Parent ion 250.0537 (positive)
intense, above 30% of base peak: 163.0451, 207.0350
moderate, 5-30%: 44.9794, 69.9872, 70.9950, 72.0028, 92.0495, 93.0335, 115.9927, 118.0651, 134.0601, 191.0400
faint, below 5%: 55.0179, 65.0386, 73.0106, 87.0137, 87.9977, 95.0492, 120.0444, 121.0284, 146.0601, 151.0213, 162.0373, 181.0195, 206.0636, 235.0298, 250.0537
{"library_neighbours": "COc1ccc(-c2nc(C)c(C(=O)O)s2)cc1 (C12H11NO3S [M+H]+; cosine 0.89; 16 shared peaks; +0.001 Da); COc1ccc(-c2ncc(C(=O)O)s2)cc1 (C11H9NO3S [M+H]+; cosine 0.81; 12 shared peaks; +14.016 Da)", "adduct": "[M+H]+", "neutral_mass": "249.0460", "candidate_formulas": "C12H11NO3S (+1.8 ppm), C12H9ClFN3 (-1.9 ppm), C9H12FNO4S (-2.7 ppm), C7H6F3N5O2 (-3.8 ppm); 8 CHNOPSFCl formulas within 5 ppm", "formula": "C12H11NO3S", "fragments": "235.0298 C11H9NO3S+, 207.0350 C10H9NO2S+, 206.0636 C11H12NOS+, 191.0400 C10H9NOS+, 163.0451 C9H9NS+, 93.0335 C6H5O+", "groups": "carboxylic acid, methoxy, benzene ring, thiazole", "smiles": "COc1cccc(-c2nc(C)c(C(=O)O)s2)c1", "instrument": "Orbitrap ID-X", "collision_energy": "NCE 60"}
